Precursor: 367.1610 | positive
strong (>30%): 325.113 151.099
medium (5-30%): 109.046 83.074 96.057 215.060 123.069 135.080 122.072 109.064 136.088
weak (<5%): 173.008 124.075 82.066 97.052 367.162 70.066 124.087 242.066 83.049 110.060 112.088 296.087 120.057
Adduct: [M+H]+
Formula: C17H23FN4O2S
Smiles: Cc1c(F)cccc1S(=O)(=O)N1CCCC(c2nncn2C(C)C)C1
Instrument: Bruker timsTOF Pro 2
Collision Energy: 40 eV
Ccs: 182.1
